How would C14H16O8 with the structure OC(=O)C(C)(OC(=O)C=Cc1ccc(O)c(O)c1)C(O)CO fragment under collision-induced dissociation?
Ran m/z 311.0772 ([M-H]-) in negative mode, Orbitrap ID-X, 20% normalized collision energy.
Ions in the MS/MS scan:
149.045 | 100 = C5H9O5-
179.035 | 13 = C9H7O4-
